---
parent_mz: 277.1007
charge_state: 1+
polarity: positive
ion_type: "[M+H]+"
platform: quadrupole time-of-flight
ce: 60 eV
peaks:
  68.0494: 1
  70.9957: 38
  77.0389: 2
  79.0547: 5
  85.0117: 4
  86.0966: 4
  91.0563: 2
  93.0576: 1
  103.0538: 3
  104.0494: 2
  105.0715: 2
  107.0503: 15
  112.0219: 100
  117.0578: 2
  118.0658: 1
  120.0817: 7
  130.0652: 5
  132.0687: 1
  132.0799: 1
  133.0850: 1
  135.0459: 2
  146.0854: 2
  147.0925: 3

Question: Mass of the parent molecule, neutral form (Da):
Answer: 276.0932
Question: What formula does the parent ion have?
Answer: C14H17N2O2S+
Question: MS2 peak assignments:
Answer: 130.0652 C9H8N+; 120.0817 C8H10N+; 112.0219 C5H6NS+; 107.0503 C7H7O+; 79.0547 C6H7+
Question: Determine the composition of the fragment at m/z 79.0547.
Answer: C6H7+
Question: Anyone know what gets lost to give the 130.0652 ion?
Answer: C5H9NO2S
Question: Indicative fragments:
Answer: 77.0389 = phenyl
Question: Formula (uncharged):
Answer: C14H16N2O2S
Question: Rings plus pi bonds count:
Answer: 8
Question: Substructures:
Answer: carboxylic acid, tertiary amine, benzene ring, thiazole
Question: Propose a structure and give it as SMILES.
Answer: Cc1ncc(CN(C)Cc2ccc(C(=O)O)cc2)s1
